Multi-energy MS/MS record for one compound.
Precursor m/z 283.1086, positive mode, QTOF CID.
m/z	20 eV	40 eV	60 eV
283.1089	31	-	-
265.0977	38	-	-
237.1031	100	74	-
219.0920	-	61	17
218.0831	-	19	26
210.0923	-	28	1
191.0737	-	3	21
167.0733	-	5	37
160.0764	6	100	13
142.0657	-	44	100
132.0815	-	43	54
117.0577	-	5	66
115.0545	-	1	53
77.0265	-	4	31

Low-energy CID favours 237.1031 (C15H13N2O+), whereas high-energy CID favours 142.0657 (C10H8N+).
{"adduct": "[M+H]+", "fragments": "265.0977 C16H13N2O2+; 237.1031 C15H13N2O+; 219.0920 C15H11N2+; 160.0764 C10H10NO+; 142.0657 C10H8N+; 132.0815 C9H10N+; 117.0577 C8H7N+; 115.0545 C9H7+", "formula": "C16H14N2O3", "smiles": "Cc1cccc2c1N(C(=O)c1ccc(C(=O)O)nc1)CC2"}
